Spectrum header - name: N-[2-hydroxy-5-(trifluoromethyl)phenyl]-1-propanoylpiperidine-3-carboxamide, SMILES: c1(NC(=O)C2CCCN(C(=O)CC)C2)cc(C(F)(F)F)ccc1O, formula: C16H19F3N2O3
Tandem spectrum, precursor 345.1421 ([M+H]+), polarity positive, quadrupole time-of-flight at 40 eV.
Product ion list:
m/z 254.0802=0.02; 242.0791=0.05; 140.1073=0.17; 112.0763=1.00; 84.0814=0.66.
CCS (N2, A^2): 178.7
